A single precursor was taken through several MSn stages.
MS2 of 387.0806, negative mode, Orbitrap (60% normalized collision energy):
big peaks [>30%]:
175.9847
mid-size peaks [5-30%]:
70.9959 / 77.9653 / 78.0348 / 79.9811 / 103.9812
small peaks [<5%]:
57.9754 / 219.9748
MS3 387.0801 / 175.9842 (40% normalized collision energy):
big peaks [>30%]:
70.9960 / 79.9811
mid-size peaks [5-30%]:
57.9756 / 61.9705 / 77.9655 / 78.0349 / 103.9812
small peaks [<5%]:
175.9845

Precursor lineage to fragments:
C14H19N4O5S2-, minus C9H13N3O3 gives C5H6NO2S2-
Question: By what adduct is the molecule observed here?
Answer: [M+HCOO]-
Question: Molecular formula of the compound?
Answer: C13H18N4O3S2
Question: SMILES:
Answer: Cc1cc(S(N)(=O)=O)sc1C(=O)NCCCn1ccnc1C
